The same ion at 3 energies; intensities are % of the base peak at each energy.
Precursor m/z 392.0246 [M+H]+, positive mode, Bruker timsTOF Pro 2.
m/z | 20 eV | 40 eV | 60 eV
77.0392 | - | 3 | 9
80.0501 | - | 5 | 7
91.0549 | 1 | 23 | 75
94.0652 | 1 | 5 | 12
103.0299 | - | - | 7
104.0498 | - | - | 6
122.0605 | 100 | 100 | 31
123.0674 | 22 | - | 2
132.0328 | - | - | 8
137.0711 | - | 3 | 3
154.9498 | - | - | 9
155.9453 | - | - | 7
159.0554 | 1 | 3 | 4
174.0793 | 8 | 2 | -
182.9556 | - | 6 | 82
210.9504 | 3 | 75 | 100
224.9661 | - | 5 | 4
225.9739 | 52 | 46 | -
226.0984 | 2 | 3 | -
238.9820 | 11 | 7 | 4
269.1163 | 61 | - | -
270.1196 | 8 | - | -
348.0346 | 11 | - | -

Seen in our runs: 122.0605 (C7H8NO+) tops the low-energy scan, 210.9504 (C7H4BrN2O+) tops the high-energy scan.
What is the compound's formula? C16H14BrN3O4. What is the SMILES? COc1ccc(-c2noc(=O)n2Cc2cc(C3CC3)no2)cc1Br. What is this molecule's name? 3-(3-bromo-4-methoxyphenyl)-4-[(3-cyclopropyl-1,2-oxazol-5-yl)methyl]-4,5-dihydro-1,2,4-oxadiazol-5-one.
